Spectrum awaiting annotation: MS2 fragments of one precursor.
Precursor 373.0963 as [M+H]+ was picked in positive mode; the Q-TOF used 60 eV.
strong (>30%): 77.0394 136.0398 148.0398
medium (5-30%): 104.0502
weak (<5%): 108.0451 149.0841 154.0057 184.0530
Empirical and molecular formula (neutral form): C19H17ClN2O4
Structure, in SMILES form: CC1CN(C(=O)CCn2c(=O)oc3ccccc32)c2cc(Cl)ccc2O1
Best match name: 3-[3-(6-chloro-2-methyl-3,4-dihydro-2H-1,4-benzoxazin-4-yl)-3-oxopropyl]-2,3-dihydro-1,3-benzoxazol-2-one
